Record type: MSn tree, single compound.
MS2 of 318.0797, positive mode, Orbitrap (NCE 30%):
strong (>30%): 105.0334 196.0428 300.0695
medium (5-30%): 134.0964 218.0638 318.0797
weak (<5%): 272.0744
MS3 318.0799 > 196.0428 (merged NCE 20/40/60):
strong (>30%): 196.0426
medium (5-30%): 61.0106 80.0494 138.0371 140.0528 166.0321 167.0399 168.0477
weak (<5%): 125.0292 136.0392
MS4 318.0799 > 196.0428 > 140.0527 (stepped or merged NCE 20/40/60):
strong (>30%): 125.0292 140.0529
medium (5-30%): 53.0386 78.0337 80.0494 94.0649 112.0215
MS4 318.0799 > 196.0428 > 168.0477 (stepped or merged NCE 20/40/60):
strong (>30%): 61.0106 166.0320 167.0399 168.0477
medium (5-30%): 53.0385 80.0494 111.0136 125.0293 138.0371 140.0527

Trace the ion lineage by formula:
C16H16NO4S+ -(C7H6O2)-> C9H10NO2S+ -(C2O2)-> C7H10NS+
C16H16NO4S+ -(C7H6O2)-> C9H10NO2S+ -(CO)-> C8H10NOS+
ADDUCT: [M+H]+
FORMULA: C16H15NO4S
SMILES: O=C(O)CC1CC(C(=O)c2ccccc2)=C2SCCN2C1=O
